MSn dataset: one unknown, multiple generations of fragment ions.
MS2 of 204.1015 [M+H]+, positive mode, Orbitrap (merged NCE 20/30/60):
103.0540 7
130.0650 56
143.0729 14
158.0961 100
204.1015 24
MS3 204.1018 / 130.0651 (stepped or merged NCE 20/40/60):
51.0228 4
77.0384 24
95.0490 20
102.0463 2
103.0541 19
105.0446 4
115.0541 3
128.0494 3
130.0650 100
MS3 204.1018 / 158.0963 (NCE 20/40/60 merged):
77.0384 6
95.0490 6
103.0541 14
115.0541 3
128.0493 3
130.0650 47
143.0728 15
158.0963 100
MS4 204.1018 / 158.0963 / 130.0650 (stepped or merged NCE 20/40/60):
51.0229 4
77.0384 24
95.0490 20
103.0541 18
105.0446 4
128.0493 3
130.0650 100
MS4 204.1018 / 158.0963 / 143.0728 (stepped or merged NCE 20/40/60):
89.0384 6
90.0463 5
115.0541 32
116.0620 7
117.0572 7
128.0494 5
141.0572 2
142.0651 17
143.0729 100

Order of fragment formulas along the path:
C12H14NO2+, minus C3H6O2 gives C9H8N+
C12H14NO2+, minus CH2O2 gives C11H12N+, minus C2H4 gives C9H8N+
C12H14NO2+, minus CH2O2 gives C11H12N+, minus CH3 gives C10H9N+
Q: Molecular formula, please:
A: C12H13NO2
Q: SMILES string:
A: c1ccc2c(CC(=O)O)cn(CC)c2c1
